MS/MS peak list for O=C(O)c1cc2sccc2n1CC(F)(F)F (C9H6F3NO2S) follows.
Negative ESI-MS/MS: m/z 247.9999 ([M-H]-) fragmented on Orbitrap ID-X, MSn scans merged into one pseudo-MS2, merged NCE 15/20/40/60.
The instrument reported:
质荷比        相对强度 (%)   归属
247.9996   13         C9H5F3NO2S-
227.9934   33         C9H4F2NO2S-
207.9868   100        C9H3FNO2S-
204.0097   26         C8H5F3NS-
187.9807   16         C9H2NO2S-
184.0034   66         C8H4F2NS-
179.9921   14         C8H3FNOS-
163.9972   48         C8H3FNS-
162.0016   17         C8H4NOS-
159.9859   29         C8H2NOS-
143.9910   12         C8H2NS-
131.9911   60         C7H2NS-
116.9802   16         C7HS-
104.9803   17         C6HS-
100.0191   10
98.0035    21
81.9755    11
80.9803    14
73.0082    11
56.9802    15
